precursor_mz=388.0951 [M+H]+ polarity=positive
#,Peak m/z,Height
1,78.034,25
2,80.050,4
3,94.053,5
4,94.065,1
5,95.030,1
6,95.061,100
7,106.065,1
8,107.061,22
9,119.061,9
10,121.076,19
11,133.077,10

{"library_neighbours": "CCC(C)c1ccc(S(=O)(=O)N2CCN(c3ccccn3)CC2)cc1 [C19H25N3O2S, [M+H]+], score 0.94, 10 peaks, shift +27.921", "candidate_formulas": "C16H16F3N3O3S (+3.6 ppm), C13H20F2NO8P (-4.2 ppm), C9H13F4N9O2S (+7.5 ppm); 162 CHNOPSFCl formulas within 10 ppm", "formula": "C16H16F3N3O3S", "groups": "sulfonamide; benzene ring; pyridine; piperazine; trifluoromethyl", "smiles": "FC(F)(F)Oc1ccccc1S(=O)(=O)N1CCN(c2ccccn2)CC1", "instrument": "Bruker timsTOF Pro 2", "collision_energy": "60 eV", "ccs": "175.4"}
